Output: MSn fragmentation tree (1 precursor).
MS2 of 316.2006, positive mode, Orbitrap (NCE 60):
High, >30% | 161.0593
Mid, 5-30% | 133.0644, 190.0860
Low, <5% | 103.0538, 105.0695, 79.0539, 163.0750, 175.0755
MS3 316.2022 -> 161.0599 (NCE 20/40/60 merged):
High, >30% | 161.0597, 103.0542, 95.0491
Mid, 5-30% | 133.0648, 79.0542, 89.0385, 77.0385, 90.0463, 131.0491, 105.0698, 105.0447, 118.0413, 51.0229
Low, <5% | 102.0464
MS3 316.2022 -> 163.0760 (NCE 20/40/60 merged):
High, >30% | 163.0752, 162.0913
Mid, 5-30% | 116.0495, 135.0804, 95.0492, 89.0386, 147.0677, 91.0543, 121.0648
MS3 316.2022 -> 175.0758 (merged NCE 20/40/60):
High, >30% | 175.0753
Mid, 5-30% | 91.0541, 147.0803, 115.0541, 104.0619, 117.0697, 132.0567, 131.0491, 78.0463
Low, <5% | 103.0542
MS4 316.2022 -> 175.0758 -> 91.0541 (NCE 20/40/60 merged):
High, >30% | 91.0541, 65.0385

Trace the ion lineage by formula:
C18H26N3O2+ -(C8H17N3)-> C10H9O2+
C18H26N3O2+ -(C8H15N3)-> C10H11O2+
C18H26N3O2+ -(C7H15N3)-> C11H11O2+ -(C4H4O2)-> C7H7+
ADDUCT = [M+H]+
FORMULA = C18H25N3O2
SMILES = C12CCCC1(N)CN(C(=O)c1ccc(OC)c3c1CCNC3)C2
